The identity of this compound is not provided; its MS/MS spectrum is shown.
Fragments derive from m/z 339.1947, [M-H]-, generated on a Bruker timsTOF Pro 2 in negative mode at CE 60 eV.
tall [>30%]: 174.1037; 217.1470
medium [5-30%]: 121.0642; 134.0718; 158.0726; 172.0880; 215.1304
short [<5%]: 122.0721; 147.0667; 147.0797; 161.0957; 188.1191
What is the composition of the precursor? C18H23N6O-. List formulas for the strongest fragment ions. 217.1470 C12H17N4-; 215.1304 C12H15N4-; 174.1037 C10H12N3-; 172.0880 C10H10N3-; 158.0726 C9H8N3-; 134.0718 C7H8N3-; 122.0721 C6H8N3-; 121.0642 C8H9O-. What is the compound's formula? C18H24N6O. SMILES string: O=C(CCc1c[nH]cn1)N1CC(c2nc(C3CC3)n[nH]2)C(C2CC2)C1.
